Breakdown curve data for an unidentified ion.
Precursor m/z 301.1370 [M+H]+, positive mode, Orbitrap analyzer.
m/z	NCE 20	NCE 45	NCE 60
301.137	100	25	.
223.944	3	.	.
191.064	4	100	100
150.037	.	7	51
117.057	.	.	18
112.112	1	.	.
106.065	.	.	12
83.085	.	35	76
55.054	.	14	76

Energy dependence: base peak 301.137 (C17H21N2OS+) at low CE -> 191.064 (C10H11N2S+) at high CE.
Formula	C17H20N2OS
Smiles	Cc1nc(-c2cccc(NC(=O)C3CCCCC3)c2)cs1
